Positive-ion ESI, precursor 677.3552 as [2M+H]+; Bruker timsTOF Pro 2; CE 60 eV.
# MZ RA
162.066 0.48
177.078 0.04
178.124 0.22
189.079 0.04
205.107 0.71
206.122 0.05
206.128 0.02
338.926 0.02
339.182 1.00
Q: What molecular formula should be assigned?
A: C19H22N4O2
Q: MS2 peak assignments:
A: 339.182 C19H23N4O2+; 205.107 C10H13N4O+; 189.079 C9H9N4O+; 178.124 C11H16NO+; 177.078 C8H9N4O+; 162.066 C8H8N3O+
Q: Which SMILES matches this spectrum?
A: CCN(C(=O)c1cnc2[nH]c(C)nc2c1)C(C)c1cccc(OC)c1
